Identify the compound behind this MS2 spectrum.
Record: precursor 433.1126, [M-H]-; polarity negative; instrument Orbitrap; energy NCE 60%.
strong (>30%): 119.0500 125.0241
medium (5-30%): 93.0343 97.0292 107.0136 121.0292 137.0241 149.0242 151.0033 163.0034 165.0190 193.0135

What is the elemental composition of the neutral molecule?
C21H22O10
Compound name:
Naringenin-6-C-glucoside
Structure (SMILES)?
O=C1CC(c2ccc(O)cc2)Oc2cc(O)c(C3OC(CO)C(O)C(O)C3O)c(O)c21
